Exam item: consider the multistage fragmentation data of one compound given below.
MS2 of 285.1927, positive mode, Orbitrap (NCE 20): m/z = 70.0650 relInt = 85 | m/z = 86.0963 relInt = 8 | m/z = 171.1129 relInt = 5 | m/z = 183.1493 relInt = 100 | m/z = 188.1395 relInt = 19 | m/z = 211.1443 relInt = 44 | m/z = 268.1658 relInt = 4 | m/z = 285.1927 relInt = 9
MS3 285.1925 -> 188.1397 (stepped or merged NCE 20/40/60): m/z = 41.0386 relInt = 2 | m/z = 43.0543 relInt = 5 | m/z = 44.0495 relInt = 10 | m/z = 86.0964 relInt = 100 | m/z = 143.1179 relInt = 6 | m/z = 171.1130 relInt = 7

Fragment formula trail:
C13H25N4O3+ -(C5H7NO)-> C8H18N3O2+
{"adduct": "[M+H]+", "formula": "C13H24N4O3", "smiles": "CC(C)CC(NC(=O)C1CCCN1)C(=O)NCC(N)=O", "name": "Melanostatin"}
